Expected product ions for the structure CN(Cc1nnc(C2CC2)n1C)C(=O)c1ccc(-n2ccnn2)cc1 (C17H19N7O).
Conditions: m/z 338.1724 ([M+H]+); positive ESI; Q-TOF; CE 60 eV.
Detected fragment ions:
68.0502|3;74.0152|3 = C6H2+;75.0233|32 = C6H3+;76.0311|12 = C6H4+;82.0655|6
89.0391|95 = C7H5+;90.0344|4;104.0263|53 = C5H2N3+;116.0504|100 = C8H6N+;122.0717|2 = C6H8N3+
124.0879|12 = C6H10N3+;136.0876|3 = C7H10N3+;144.0452|62 = C9H6NO+
Collision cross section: 189.3
